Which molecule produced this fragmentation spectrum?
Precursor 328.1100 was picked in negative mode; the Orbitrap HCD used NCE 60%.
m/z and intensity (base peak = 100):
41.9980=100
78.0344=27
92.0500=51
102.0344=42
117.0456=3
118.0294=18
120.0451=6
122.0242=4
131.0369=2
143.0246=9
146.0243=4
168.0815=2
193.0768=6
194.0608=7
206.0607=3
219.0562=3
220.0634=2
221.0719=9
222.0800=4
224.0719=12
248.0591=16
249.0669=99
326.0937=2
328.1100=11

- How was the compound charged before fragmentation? [M-H]-
- Neutral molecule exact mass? 329.1164
- Product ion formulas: 249.0669 C15H9N2O2-, 221.0719 C14H9N2O-, 143.0246 C8H3N2O-, 118.0294 C7H4NO-, 102.0344 C7H4N-, 92.0500 C6H6N-, 78.0344 C5H4N-, 41.9980 CNO-
- Fragment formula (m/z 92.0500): C6H6N-
- So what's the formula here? C20H15N3O2
- Identify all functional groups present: amide; lactam; benzene ring; pyridine
- Structure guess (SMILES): c1ccc(C(=O)Nc2ccc(N3Cc4ccccc4C3=O)cc2)cn1
